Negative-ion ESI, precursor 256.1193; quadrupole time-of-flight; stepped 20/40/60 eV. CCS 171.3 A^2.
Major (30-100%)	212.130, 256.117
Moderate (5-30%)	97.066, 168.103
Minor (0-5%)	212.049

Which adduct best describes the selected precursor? [M-H]-
Monoisotopic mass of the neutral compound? 257.1263
What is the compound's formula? C12H19NO5
Best-matching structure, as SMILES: O=C(O)CC1CCCCN1C(=O)C1COCCO1
